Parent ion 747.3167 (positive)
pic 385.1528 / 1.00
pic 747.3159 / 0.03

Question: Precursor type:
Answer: [2M+Na]+
Question: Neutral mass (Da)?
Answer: 362.1630
Question: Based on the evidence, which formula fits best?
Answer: C22H22N2O3
Question: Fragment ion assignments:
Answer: 385.1528 C22H22N2NaO3+
Question: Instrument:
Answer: Bruker timsTOF Pro 2
Question: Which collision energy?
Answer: stepped 20/40/60 eV
Question: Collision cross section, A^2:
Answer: 264.4
